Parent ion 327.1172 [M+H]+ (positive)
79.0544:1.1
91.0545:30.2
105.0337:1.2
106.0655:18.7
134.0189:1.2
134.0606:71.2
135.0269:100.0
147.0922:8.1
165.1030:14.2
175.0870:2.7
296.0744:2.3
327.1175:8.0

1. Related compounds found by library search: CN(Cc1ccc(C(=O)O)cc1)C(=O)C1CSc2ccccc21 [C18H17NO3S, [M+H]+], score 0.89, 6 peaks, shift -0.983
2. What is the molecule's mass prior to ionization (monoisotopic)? 326.1089
3. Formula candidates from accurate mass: C18H18N2O2S (+3.1 ppm), C10H15ClN10O (-6.0 ppm), C12H20ClF5O2 (+8.4 ppm); 65 CHNOPSFCl formulas within 10 ppm
4. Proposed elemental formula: C18H18N2O2S
5. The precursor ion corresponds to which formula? C18H19N2O2S+
6. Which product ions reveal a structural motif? 91.0545 = benzyl/tropylium
7. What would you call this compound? N-{2-[(methylcarbamoyl)methyl]phenyl}-2,3-dihydro-1-benzothiophene-3-carboxamide
8. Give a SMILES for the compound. CNC(=O)Cc1ccccc1NC(=O)C1CSc2ccccc21
9. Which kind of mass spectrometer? Bruker timsTOF Pro 2
10. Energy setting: 20/40/60 eV combined
11. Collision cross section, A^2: 175.6
